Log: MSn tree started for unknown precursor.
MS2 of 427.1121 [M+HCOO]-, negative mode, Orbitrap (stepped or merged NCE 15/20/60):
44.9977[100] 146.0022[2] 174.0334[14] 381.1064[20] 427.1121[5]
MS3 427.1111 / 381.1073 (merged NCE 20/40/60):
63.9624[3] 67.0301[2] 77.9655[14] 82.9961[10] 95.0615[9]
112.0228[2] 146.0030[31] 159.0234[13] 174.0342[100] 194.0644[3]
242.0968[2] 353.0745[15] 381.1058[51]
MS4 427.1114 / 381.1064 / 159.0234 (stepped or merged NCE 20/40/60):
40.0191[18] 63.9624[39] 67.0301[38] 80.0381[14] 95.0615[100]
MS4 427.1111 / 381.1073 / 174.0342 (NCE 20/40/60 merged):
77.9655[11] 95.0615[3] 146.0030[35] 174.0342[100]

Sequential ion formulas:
C17H23N4O5S2-, minus CH2O2 gives C16H21N4O3S2-, minus C11H14N2OS gives C5H7N2O2S-
C17H23N4O5S2-, minus CH2O2 gives C16H21N4O3S2-, minus C11H13NOS gives C5H8N3O2S-
Molecular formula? C16H22N4O3S2. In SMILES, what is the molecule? O=S(=O)(c1cn(CC)cn1)N1CCC(C(=O)NCc2cccs2)CC1. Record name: 1-[(1-ETHYL-1H-IMIDAZOL-4-YL)SULFONYL]-N-[(THIOPHEN-2-YL)METHYL]PIPERIDINE-4-CARBOXAMIDE.
